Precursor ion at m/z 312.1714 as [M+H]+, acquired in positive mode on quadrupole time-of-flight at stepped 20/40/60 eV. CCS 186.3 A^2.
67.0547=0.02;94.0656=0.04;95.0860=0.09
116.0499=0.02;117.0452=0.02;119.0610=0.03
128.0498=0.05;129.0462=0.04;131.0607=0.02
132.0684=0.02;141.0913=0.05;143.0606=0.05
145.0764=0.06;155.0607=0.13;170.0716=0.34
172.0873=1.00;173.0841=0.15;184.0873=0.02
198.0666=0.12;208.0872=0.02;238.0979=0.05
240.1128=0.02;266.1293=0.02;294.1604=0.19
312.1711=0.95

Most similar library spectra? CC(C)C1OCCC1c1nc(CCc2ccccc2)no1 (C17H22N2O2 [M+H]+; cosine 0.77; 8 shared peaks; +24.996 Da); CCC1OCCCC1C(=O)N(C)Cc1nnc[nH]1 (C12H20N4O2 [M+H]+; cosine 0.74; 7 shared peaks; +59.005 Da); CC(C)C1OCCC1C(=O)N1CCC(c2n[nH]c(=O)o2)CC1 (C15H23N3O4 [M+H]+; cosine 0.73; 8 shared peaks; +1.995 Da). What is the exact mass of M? 311.1634. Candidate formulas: C11H21N9S (+0.2 ppm), C18H21N3O2 (+2.4 ppm), C13H22ClN7 (+5.1 ppm), C15H25N3O2S (-8.4 ppm); 24 CHNOPSFCl formulas within 10 ppm. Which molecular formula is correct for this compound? C18H21N3O2. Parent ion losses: H2O (water) to 294.1604. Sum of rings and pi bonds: 10. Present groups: amide, benzene ring, pyrimidine. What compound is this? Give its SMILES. CCC1CC(C(=O)Nc2ccc(-c3ncccn3)cc2)CCO1. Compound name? 2-ethyl-N-[4-(pyrimidin-2-yl)phenyl]oxane-4-carboxamide.
